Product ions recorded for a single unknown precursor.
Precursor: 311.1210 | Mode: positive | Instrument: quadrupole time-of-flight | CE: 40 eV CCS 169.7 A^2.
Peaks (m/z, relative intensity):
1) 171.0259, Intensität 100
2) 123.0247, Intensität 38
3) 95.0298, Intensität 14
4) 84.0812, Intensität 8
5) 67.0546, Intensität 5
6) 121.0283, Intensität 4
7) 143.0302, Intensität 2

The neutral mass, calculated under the [M+H]+ assumption, is 311.1210 - 1.0073 = 310.1137 Da.
Elemental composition C15H16F2N2O3 (+2.7 ppm, RDBE 8), picked from 44 formulas within 10 ppm.
Major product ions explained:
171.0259 C8H5F2O2+, loss of C7H12N2O
121.0283 C7H5O2+, loss of C8H12F2N2O
84.0812 C5H10N+, loss of C10H7F2NO3
67.0546 C5H7+, loss of C10H10F2N2O3
Bond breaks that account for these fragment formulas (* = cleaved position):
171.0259 *C(=O)c1ccccc1OC(F)F
121.0283 *Oc1ccccc1C(*)=O
84.0812 *N1CC2(CC2)C1
67.0546 *CC1(C*)CC1
Hence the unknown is O=C(NCC(=O)N1CC2(CC2)C1)c1ccccc1OC(F)F, corresponding to C15H16F2N2O3.
